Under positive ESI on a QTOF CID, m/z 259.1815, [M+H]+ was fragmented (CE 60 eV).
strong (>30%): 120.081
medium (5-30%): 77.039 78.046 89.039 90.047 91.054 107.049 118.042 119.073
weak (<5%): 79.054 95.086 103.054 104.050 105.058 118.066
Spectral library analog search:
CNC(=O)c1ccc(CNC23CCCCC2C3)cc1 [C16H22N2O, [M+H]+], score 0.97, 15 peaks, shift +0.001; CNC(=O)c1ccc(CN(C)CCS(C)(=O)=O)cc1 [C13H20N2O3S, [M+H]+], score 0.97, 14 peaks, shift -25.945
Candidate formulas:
C14H27O2P (-2.5 ppm), C16H22N2O (+3.9 ppm), C11H22F4N2 (+9.0 ppm); 8 CHNOPSFCl formulas within 10 ppm
Which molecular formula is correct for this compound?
C16H22N2O
What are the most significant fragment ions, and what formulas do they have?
120.081 C8H10N+, 119.073 C8H9N+, 118.042 C8H6O+, 107.049 C7H7O+, 91.054 C7H7+, 90.047 C7H6+, 89.039 C7H5+, 77.039 C6H5+
Which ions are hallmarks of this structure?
91.054 = benzyl/tropylium; 77.039 = phenyl
Compound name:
4-[({bicyclo[2.2.1]heptan-2-yl}amino)methyl]-N-methylbenzamide
Canonical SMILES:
CNC(=O)c1ccc(CNC2CC3CCC2C3)cc1
